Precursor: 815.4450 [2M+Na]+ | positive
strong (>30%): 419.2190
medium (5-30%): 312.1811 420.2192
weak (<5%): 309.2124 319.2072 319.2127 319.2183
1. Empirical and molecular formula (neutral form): C21H28N6O2
2. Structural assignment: Cc1ncc(C(=O)N2CCCC(N(C)C(=O)c3cnc(C)nc3C)CC2)c(C)n1
3. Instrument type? Bruker timsTOF Pro 2
4. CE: 20/40/60 eV combined
5. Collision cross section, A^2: 280.4
